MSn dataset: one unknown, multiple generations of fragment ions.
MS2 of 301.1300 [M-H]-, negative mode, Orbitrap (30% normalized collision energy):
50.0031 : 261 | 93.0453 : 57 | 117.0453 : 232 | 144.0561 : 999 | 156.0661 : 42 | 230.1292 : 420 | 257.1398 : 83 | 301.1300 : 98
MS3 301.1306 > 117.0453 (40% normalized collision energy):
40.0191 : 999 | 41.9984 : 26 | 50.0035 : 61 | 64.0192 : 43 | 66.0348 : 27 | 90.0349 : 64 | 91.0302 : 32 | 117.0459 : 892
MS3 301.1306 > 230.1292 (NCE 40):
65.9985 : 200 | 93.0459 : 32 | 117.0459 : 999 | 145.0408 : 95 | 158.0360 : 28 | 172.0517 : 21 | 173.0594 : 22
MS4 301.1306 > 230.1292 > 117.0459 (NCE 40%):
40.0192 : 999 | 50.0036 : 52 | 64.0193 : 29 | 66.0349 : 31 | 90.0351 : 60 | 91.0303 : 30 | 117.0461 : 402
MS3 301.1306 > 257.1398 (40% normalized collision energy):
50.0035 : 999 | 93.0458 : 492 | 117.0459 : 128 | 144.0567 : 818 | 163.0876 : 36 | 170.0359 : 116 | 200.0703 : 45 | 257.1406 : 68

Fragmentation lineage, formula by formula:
C15H17N4O3- -(CO2)-> C14H17N4O-
Assigned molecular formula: C15H18N4O3
Which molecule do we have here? (2S,3S)-3-methyl-2-{[1-(pyridin-3-yl)-1H-pyrazol-4-yl]formamido}pentanoic acid
Give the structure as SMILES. CCC(C)C(NC(=O)c1cnn(-c2cccnc2)c1)C(=O)O
